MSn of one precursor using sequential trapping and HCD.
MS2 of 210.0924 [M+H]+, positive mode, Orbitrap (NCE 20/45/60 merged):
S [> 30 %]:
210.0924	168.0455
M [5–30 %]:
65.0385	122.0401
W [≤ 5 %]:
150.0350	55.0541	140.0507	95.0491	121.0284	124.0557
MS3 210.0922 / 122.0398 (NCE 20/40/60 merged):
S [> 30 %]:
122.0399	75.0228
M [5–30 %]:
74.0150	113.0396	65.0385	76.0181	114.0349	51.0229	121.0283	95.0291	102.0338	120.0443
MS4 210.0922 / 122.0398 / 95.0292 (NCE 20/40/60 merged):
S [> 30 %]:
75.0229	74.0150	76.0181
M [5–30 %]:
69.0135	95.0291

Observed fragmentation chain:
C11H13FNO2+, minus C4H8O2 gives C7H5FN+, minus CHN gives C6H4F+
1. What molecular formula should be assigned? C11H12FNO2
2. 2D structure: O=C(O)c1ccc(F)c(N2CCCC2)c1
